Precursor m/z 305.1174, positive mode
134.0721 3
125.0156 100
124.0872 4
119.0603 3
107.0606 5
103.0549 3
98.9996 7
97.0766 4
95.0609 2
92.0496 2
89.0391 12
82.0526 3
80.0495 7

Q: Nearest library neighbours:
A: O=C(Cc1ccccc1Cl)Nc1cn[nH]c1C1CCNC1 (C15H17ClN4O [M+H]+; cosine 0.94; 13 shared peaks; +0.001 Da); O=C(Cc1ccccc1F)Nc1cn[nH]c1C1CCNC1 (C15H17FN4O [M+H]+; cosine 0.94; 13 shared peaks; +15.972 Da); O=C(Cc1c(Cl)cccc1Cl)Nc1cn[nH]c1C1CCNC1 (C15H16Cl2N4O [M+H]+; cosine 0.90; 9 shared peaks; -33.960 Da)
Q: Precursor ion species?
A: [M+H]+
Q: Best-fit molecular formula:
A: C15H17ClN4O
Q: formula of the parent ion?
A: C15H18ClN4O+
Q: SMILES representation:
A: O=C(Cc1ccc(Cl)cc1)Nc1cn[nH]c1C1CCNC1
Q: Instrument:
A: Bruker timsTOF Pro 2
Q: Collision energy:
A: 60 eV
Q: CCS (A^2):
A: 172.0
